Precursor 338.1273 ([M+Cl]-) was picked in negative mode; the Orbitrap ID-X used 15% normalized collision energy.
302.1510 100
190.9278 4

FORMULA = C16H21N3O3
FRAGMENTS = 302.1510 C16H20N3O3-
RDBE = 8
SMILES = CCCCC(=O)Nc1nonc1-c1ccc(OCC)c(C)c1
